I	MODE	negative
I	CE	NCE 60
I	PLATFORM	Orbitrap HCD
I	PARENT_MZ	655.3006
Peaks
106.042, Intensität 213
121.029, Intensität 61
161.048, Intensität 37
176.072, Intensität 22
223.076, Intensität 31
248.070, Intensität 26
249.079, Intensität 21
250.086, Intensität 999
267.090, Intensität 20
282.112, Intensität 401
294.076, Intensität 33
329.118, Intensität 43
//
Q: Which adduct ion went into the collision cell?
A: [M+HCOO]-
Q: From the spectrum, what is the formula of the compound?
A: C37H42N2O6
Q: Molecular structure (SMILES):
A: COc1cc2c(cc1OC)C(Cc1ccc(O)c(Oc3cc4c(cc3OC)CCN(C)C4Cc3ccc(O)cc3)c1)N(C)CC2
Q: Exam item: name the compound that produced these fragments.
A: Liensinine
Q: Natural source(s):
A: Nelumbo nucifera
